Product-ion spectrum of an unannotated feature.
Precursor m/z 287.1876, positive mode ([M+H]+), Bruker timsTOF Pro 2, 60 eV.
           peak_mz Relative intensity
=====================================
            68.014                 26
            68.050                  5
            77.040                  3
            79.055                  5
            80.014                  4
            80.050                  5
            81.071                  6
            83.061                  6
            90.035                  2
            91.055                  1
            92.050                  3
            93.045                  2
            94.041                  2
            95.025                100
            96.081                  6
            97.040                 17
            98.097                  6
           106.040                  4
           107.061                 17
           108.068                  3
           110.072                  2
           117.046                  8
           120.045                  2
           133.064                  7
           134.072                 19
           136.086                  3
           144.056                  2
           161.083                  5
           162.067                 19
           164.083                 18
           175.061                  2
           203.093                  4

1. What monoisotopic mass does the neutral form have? 286.1794
2. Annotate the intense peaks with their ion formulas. 162.067 C8H8N3O+; 134.072 C7H8N3+; 68.014 C3H2NO+
3. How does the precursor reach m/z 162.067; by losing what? C8H15N
4. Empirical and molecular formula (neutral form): C16H22N4O
5. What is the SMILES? CC1CC2(CCC2)CN1C(=O)c1cnc(C2CC2)nc1N
6. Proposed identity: 2-cyclopropyl-5-{7-methyl-6-azaspiro[3.4]octane-6-carbonyl}pyrimidin-4-amine
